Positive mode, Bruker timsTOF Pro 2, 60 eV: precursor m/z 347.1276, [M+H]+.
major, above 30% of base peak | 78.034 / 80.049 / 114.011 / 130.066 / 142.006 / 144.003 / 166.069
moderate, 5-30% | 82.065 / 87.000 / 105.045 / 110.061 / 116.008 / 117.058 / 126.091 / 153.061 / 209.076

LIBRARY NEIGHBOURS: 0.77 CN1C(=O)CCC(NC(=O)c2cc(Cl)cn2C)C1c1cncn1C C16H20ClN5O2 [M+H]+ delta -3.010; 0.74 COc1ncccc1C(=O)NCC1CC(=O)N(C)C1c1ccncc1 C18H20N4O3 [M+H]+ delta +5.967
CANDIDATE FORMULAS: C13H20FN4O4P (-0.9 ppm), C17H19ClN4O2 (+1.9 ppm), C15H18ClF3N4 (+9.0 ppm), C22H19ClN2 (-9.7 ppm); 89 CHNOPSFCl formulas within 10 ppm
FORMULA: C17H19ClN4O2
FRAGMENTS: 142.006 C6H5ClNO+; 130.066 C9H8N+; 117.058 C8H7N+; 114.011 C5H5ClN+; 105.045 C6H5N2+; 82.065 C5H8N+; 80.049 C5H6N+; 78.034 C5H4N+
SMILES: CN1C(=O)CC(CNC(=O)c2cc(Cl)cn2C)C1c1ccncc1
